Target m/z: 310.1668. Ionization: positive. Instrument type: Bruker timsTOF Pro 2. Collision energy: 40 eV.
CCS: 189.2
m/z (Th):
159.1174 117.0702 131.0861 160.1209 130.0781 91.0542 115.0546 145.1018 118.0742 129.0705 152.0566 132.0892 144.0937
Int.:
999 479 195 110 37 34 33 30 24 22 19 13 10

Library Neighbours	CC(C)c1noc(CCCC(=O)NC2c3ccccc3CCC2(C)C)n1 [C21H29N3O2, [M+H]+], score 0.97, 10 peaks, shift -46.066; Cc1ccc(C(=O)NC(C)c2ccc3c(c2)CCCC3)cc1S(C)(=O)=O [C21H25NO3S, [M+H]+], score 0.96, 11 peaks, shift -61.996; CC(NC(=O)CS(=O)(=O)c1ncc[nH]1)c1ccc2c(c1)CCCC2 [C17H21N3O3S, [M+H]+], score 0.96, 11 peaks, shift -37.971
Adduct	[M+H]+
Candidate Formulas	C14H28FNOS2 (-0.4 ppm), C17H19N5O (+1.8 ppm), C13H27NO5S (-4.8 ppm), C14H25F2NO2S (+6.8 ppm), C11H24ClN5O3 (+8.9 ppm); 21 CHNOPSFCl formulas within 10 ppm
Formula	C17H19N5O
Groups	amide; nitrile; benzene ring
Smiles	CC(NC(=O)Cn1cnnc1C#N)c1ccc2c(c1)CCCC2
